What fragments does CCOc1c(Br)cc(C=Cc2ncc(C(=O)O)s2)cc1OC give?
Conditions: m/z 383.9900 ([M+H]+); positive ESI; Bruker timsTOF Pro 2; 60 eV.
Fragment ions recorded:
# Peak m/z	Rel. Int.	Annotation
189.025	0.14
202.032	0.16
217.020	0.24
218.029	0.17
230.028	0.25	C12H8NO2S+
233.015	0.87
246.022	0.19	C12H8NO3S+
261.010	1.00
274.017	0.35	C13H8NO4S+
276.032	0.50	C13H10NO4S+
Collision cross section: 187.2
